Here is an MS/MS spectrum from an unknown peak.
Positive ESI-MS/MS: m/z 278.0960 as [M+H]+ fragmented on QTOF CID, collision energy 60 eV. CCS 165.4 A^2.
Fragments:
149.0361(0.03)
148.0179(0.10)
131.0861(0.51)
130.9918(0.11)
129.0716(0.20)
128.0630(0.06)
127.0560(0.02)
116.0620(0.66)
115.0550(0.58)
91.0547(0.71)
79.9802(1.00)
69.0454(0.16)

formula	C13H15N3O2S
smiles	Cc1ccc2c(c1)CCC2NS(=O)(=O)c1cn[nH]c1
